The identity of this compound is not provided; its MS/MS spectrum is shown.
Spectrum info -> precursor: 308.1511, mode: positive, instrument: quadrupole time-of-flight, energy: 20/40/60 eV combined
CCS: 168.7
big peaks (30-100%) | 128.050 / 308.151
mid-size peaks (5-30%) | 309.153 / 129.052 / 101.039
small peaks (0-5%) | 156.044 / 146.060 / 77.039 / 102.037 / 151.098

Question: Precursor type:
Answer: [M+H]+
Question: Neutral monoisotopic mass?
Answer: 307.1433
Question: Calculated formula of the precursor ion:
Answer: C17H18N5O+
Question: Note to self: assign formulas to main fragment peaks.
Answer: 156.044 C10H6NO+, 128.050 C9H6N+
Question: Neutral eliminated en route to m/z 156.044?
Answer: C7H12N4
Question: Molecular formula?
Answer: C17H17N5O
Question: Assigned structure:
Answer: O=C(c1ccc2ccccc2n1)N1CCC(c2nnc[nH]2)CC1
